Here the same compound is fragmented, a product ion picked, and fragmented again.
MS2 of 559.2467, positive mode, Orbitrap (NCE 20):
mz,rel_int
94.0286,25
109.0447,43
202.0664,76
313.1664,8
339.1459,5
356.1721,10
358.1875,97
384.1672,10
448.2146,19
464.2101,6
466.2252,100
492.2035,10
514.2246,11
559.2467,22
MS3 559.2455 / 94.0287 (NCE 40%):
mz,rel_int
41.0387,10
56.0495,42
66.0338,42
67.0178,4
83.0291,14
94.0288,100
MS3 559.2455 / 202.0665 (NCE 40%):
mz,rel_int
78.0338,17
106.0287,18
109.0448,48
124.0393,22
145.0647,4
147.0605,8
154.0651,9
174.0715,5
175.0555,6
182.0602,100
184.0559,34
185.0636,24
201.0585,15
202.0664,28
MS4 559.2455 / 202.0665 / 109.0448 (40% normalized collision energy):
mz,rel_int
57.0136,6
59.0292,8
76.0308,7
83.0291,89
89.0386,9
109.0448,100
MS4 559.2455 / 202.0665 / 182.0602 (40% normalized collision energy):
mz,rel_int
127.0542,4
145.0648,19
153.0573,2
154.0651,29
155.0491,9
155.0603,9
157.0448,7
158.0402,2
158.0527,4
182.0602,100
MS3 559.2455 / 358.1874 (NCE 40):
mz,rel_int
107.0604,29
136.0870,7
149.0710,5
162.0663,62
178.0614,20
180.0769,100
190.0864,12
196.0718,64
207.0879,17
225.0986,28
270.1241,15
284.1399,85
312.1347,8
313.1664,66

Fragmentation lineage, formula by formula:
C30H32FN6O4+, minus C25H28FN5O3 gives C5H4NO+
C30H32FN6O4+, minus C12H8FNO gives C18H24N5O3+
ADDUCT	[M+H]+
FORMULA	C30H31FN6O4
SMILES	COc1c(C)cc(NC(=O)c2nn(Cc3ccc(F)cc3)c3c2CN(C(=O)c2ccc[nH]2)CC3(C)C(N)=O)cc1C
